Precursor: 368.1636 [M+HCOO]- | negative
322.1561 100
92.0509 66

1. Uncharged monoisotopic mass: 323.1634
2. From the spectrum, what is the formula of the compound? C19H21N3O2
3. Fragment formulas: 322.1561 C19H20N3O2-, 92.0509 C6H6N-
4. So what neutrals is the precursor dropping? CH2O2 (formic acid from the adduct) to 322.1561
5. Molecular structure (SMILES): Cc1ccc(CN2CCC(NC(=O)Cc3ccncc3)C2=O)cc1
6. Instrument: Bruker timsTOF Pro 2
7. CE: 20 eV
8. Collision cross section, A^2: 194.6
